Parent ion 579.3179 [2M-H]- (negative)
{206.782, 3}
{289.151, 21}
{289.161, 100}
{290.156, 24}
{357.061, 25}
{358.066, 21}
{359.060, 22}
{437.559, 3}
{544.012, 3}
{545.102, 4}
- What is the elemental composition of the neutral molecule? C16H22N2O3
- Which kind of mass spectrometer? Bruker timsTOF Pro 2
- CE: 20 eV
- Collision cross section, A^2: 240.5
